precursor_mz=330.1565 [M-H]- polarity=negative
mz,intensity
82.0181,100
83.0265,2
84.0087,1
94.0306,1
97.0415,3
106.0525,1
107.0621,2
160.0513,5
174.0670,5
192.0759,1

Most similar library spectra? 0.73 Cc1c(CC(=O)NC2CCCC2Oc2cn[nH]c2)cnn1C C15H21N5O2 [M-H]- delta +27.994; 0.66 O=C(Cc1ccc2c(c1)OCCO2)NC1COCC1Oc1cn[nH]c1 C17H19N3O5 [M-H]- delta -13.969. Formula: C16H21N5O3. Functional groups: amide, pyrazole. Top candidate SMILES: CCn1cc(C(=O)NC2COCC2Oc2cn[nH]c2)c(C2CC2)n1. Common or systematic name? 3-cyclopropyl-1-ethyl-N-[(3S,4S)-4-(1H-pyrazol-4-yloxy)oxolan-3-yl]-1H-pyrazole-4-carboxamide. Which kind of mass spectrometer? Bruker timsTOF Pro 2. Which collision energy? 60 eV. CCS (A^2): 181.4.
